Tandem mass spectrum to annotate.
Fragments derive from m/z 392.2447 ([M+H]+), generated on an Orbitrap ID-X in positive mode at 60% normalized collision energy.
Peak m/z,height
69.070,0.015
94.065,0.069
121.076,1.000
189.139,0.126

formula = C23H29N5O
smiles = CC(C)(C#N)c1ccc(NC(=O)NC2CCCc3cn(C4CCCC4)nc32)cc1
